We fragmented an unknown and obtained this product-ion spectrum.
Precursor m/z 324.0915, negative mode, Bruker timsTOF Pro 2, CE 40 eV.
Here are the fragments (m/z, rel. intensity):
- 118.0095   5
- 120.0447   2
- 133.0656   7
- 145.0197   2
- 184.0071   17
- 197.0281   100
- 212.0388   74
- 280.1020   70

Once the [M-H]- adduct is accounted for, M = 324.0915 + 1.0073 = 325.0988 Da.
58 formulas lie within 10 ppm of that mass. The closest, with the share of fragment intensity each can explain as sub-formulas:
C13H13F2N5O3 +0.4 ppm, 100%
C15H19NO5S +1.2 ppm, 100%
C16H12FN5O2 +3.9 ppm, 100%
Fragments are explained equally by C15H19NO5S and C13H13F2N5O3; identified formula C15H19NO5S (+1.2 ppm, RDBE 7).
The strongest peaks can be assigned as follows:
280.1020 C14H18NO3S-, loss of carbon dioxide (CO2)
212.0388 C9H10NO3S-, loss of C6H8O2
197.0281 C9H9O3S-, loss of C6H9NO2
184.0071 C7H6NO3S-, loss of C8H12O2
133.0656 C9H9O-, loss of C6H9NO4S
What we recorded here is 1-(3,4-dihydro-2H-1-benzopyran-6-sulfonyl)-3-methylpyrrolidine-3-carboxylic acid, with formula C15H19NO5S and SMILES CC1(C(=O)O)CCN(S(=O)(=O)c2ccc3c(c2)CCCO3)C1.
